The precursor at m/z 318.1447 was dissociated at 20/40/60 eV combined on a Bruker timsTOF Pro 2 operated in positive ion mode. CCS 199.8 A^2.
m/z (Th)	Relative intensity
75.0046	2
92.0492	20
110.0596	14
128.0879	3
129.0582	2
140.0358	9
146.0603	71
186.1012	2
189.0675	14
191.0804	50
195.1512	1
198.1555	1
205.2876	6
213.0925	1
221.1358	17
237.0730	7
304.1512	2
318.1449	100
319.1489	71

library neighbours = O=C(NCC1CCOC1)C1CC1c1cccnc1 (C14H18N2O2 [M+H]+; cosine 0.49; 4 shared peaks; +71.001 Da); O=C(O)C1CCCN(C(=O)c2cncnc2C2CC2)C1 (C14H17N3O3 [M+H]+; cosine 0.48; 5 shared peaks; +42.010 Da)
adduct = [M+H]+
formula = C16H19N3O4
smiles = CN1C(=O)COC(C(=O)N2CCOC3CC32)C1c1cccnc1
